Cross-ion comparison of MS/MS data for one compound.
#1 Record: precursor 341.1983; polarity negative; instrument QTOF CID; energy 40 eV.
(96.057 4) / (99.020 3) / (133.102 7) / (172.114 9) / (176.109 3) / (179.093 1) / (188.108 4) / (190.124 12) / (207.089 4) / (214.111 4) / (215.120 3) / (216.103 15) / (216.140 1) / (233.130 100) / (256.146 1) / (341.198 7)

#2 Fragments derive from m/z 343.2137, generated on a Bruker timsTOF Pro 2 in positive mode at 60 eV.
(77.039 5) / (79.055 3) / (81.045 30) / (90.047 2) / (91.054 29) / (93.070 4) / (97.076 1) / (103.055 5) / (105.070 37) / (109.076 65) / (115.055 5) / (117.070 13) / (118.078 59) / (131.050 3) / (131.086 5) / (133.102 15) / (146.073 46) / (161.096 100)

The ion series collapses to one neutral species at 342.2056 from 341.1983 as [M-H]-; 342.2064 from 343.2137 as [M+H]+.
FORMULA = C19H26N4O2
FRAGMENTS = from the [M+H]+ precursor, 161.096 C11H13O+, 146.073 C8H8N3+, 118.078 C9H10+, 109.076 C6H9N2+, 81.045 C4H5N2+
SMILES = CCn1ccnc1CNC(=O)CNC(=O)c1ccc(C(C)(C)C)cc1
